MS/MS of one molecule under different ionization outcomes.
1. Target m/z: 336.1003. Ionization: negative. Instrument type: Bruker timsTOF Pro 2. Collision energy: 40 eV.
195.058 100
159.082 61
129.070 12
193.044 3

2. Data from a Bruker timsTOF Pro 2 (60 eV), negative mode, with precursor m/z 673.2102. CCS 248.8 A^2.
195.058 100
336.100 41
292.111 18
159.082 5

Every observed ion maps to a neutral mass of 337.1076 from 336.1003 as [M-H]-, 337.1087 from 673.2102 as [2M-H]-.
Q: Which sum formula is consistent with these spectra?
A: C17H20ClNO4
Q: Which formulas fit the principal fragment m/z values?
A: from the [2M-H]- precursor, 336.100 C17H19ClNO4-, 292.111 C16H19ClNO2-, 195.058 C11H12ClO-, 159.082 C11H11O-
Q: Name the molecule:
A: 1-[4-(4-chlorophenyl)oxane-4-carbonyl]pyrrolidine-3-carboxylic acid
Q: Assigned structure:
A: O=C(O)C1CCN(C(=O)C2(c3ccc(Cl)cc3)CCOCC2)C1
